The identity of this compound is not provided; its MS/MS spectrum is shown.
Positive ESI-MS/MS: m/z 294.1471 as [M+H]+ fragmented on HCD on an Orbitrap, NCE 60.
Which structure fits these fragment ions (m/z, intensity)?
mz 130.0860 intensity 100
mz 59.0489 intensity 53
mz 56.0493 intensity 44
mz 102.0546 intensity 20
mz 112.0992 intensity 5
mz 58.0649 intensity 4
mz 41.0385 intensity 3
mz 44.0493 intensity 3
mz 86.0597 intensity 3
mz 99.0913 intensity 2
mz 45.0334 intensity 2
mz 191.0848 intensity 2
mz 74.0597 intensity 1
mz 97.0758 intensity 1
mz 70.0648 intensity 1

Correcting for [M+H]+, the parent compound comes out at 294.1471 - 1.0073 = 293.1398 Da.
Taking C11H23N3O4S from the 12 candidates at 5 ppm (-3.8 ppm error, RDBE 2).
My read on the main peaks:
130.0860 C6H12NO2+, loss of C5H12N2O2S
112.0992 C6H12N2+, loss of C5H12NO4S
102.0546 C4H8NO2+, loss of C7H16N2O2S
59.0489 C3H7O+, loss of C8H17N3O3S
58.0649 C3H8N+, loss of C8H16N2O4S
56.0493 C3H6N+, loss of C8H18N2O4S
Pieces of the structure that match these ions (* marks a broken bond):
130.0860 *CCNC(=O)COCC
112.0992 *CCN1CCN(*)CC1
102.0546 *NC(=O)COCC
59.0489 *COCC
Formula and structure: C11H23N3O4S; CCOCC(=O)NCCN1CCN(S(C)(=O)=O)CC1
